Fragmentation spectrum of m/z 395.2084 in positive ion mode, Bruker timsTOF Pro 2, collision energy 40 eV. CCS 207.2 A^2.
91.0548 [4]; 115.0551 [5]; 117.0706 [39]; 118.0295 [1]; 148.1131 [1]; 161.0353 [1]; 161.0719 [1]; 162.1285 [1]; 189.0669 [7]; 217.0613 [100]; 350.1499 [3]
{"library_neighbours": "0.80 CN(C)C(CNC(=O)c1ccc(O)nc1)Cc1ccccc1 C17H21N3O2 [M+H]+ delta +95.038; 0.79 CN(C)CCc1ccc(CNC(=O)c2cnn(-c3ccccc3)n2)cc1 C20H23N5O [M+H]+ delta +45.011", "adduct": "[M+H]+", "candidate_formulas": "C22H26N4O3 (+1.6 ppm), C10H26F4N10S (+3.2 ppm), C14H30N6O5S (+3.3 ppm), C17H26F4N4O2 (+4.9 ppm), C11H28F2N6O7 (+6.0 ppm); 72 CHNOPSFCl formulas within 10 ppm", "formula": "C22H26N4O3", "precursor_ion": "C22H27N4O3+", "fragments": "217.0613 C11H9N2O3+, 189.0669 C10H9N2O2+, 117.0706 C9H9+, 115.0551 C9H7+, 91.0548 C7H7+", "diagnostic_ions": "91.0548 = benzyl/tropylium", "smiles": "CCn1c(=O)[nH]c2cc(C(=O)NCC(Cc3ccccc3)N(C)C)ccc2c1=O"}
